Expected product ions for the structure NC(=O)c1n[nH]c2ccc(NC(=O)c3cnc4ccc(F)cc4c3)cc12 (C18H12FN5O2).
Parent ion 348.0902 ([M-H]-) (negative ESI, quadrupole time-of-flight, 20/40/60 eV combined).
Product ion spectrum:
146.042;14 <C9H5FN-> | 158.036;9 <C8H4N3O-> | 305.085;72 <C17H10FN4O-> | 331.063;3 <C18H8FN4O2-> | 348.090;100 <C18H11FN5O2->
CCS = 188.0
